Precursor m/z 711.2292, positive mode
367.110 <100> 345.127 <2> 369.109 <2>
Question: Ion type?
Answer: [2M+Na]+
Question: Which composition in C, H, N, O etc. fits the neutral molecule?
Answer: C18H20N2O3S
Question: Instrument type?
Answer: Bruker timsTOF Pro 2
Question: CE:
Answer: 20/40/60 eV combined
Question: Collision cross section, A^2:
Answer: 261.1
